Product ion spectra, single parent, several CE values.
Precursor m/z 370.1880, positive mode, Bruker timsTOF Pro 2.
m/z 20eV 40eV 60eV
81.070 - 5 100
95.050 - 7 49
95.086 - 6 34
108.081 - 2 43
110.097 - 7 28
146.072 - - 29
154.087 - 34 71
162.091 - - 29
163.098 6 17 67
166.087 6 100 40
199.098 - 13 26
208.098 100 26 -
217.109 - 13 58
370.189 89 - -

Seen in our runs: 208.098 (C11H14NO3+) tops the low-energy scan, 81.070 (C6H9+) tops the high-energy scan.
1. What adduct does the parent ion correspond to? [M+H]+
2. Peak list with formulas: 217.109 C11H13N4O+; 208.098 C11H14NO3+; 199.098 C11H11N4+; 166.087 C9H12NO2+; 163.098 C8H11N4+; 154.087 C8H12NO2+; 146.072 C8H8N3+; 110.097 C7H12N+
3. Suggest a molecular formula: C19H23N5O3
4. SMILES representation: Cc1nn(C)c2ncc(NC(=O)CCN3C(=O)C4CCCCC4C3=O)cc12
